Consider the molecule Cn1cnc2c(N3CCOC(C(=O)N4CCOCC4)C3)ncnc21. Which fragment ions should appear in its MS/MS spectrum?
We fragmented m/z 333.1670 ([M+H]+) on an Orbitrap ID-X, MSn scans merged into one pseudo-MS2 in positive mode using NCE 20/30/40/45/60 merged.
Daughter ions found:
[
102.0911	5 = C5H12NO+
106.0398	6
133.0507	21 = C6H5N4+
135.0663	6 = C6H7N4+
149.0820	4
150.0772	4 = C6H8N5+
151.0613	4
162.0773	30 = C7H8N5+
174.0774	7 = C8H8N5+
176.0930	16 = C8H10N5+
190.1086	16 = C9H12N5+
200.0930	7 = C10H10N5+
218.1037	100 = C10H12N5O+
333.1667	58 = C15H21N6O3+
]
